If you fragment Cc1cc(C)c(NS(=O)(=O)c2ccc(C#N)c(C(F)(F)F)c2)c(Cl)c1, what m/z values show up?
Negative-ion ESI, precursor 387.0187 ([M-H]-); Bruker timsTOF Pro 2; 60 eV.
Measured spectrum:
Tall, above 30% of base peak at m/z 170.0226	186.0173.
Medium, 5-30% at m/z 150.0160	286.0708	118.0090.
Short, below 5% at m/z 246.0587	130.0094	154.0433	227.0602	287.0798	98.0030	247.0676.
CCS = 186.8
